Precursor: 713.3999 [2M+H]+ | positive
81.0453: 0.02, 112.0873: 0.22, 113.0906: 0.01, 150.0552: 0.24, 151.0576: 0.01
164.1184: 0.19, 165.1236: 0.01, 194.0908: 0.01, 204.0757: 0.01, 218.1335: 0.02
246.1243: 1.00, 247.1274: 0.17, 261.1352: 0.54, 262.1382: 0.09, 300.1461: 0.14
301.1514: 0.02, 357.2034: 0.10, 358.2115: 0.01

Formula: C18H24N6O2
Smiles: Cc1c(C2C(C(=O)N(C)Cc3cc[nH]n3)CC(=O)N2C2CC2)cnn1C
Instrument: Bruker timsTOF Pro 2
Collision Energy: 40 eV
Ccs: 266.9
